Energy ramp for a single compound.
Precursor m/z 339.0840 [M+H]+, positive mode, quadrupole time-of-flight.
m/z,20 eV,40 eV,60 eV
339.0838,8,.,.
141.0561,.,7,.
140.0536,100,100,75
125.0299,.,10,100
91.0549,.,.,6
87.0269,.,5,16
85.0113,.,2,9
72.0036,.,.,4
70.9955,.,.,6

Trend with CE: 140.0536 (C7H10NS+) dominant early, 125.0299 (C6H7NS+) dominant late.
Fragments	140.0536 C7H10NS+, 125.0299 C6H7NS+
Formula	C15H18N2O3S2
Smiles	CCc1csc(C(C)NS(=O)(=O)c2cccc3c2OCC3)n1
